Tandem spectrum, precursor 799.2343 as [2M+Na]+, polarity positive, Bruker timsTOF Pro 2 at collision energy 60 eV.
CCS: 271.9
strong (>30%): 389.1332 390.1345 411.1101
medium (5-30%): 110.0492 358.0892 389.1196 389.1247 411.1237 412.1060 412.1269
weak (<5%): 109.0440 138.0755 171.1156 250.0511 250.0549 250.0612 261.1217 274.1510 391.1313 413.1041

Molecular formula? C23H17FN2O3
Main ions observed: 109.0440 C7H6F+
Suggested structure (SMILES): CN(Cc1cccc(F)c1)C(=O)c1cccc(N2C(=O)c3ccccc3C2=O)c1
